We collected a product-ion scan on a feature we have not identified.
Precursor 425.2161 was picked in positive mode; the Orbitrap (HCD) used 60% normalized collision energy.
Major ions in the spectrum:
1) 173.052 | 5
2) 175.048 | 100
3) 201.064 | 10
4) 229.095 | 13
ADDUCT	[M+H]+
FORMULA	C21H27F3N4O2
SMILES	CC(=O)N1CCN(CC#CCOC2CCN(c3cccc(C(F)(F)F)n3)CC2)CC1
